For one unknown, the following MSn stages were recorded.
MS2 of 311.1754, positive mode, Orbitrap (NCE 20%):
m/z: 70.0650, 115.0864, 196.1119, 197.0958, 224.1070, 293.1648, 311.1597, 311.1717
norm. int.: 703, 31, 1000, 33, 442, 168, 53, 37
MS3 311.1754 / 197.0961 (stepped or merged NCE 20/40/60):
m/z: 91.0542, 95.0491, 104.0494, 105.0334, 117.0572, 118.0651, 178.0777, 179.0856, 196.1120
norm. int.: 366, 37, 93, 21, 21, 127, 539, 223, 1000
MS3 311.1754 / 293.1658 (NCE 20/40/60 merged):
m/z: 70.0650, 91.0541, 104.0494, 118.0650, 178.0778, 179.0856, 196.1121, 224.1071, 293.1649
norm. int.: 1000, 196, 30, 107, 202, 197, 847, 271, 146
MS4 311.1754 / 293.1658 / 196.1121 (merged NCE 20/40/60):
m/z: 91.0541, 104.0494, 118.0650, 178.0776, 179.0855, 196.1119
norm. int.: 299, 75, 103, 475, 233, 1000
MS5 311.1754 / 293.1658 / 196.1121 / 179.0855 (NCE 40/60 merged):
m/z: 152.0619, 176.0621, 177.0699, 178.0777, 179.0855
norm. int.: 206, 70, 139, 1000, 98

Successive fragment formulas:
C19H23N2O2+, minus C5H10N2O gives C14H13O+
C19H23N2O2+, minus H2O gives C19H21N2O+, minus C5H7NO gives C14H14N+, minus H3N gives C14H11+
Note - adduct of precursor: [M+H]+. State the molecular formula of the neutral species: C19H22N2O2. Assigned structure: O=C(NC(c1ccccc1)C(O)c1ccccc1)C1CCCN1.
